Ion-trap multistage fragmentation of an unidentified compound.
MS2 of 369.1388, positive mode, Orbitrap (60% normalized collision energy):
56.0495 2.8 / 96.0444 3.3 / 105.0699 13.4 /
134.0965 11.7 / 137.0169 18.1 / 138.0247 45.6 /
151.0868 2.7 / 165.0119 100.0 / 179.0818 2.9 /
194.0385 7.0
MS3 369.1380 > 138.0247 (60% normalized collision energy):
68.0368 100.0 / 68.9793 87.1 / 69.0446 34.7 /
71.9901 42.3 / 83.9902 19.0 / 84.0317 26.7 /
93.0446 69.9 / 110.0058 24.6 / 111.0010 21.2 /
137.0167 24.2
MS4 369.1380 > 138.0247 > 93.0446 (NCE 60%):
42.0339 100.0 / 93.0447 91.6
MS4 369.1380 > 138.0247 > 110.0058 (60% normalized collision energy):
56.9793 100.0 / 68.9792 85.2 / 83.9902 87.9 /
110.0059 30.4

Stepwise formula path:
C19H21N4O2S+ -(C13H15N2O2)-> C6H6N2S+ -(CHS)-> C5H5N2+
C19H21N4O2S+ -(C13H15N2O2)-> C6H6N2S+ -(CH2N)-> C5H4NS+
{"adduct": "[M+H]+", "formula": "C19H20N4O2S", "smiles": "O=C(Cc1csc2nccn12)N1CCCNC(=O)C1Cc1ccccc1"}
